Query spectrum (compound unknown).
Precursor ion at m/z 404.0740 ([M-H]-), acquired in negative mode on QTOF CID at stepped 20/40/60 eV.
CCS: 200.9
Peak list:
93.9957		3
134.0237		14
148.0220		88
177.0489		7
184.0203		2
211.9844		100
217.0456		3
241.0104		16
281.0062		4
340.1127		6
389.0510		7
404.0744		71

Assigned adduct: [M-H]-. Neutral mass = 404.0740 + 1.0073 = 405.0813 Da.
Mass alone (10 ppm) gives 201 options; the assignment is C18H19N3O4S2, error -1.0 ppm, RDBE 11.
Consistent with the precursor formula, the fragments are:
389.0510 C17H15N3O4S2-, loss of a methyl radical (CH3)
281.0062 C11H9N2O3S2-, loss of C7H9NO
241.0104 C9H9N2O2S2-, loss of C9H9NO2
211.9844 C8H6NO2S2-, loss of C10H12N2O2
148.0220 C8H6NS-, loss of C10H12N2O4S
134.0237 C7H4NO2-, loss of C11H14N2O2S2
Substructure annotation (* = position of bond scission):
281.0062 *C(=O)CN(C)S(=O)(=O)c1ccc2nc(C)sc2c1
241.0104 *N(C)S(=O)(=O)c1ccc2nc(C)sc2c1
211.9844 *S(=O)(=O)c1ccc2nc(C)sc2c1
148.0220 *c1ccc2nc(C)sc2c1
Confirmed: COc1ccc(NC(=O)CN(C)S(=O)(=O)c2ccc3nc(C)sc3c2)cc1 (C18H19N3O4S2).
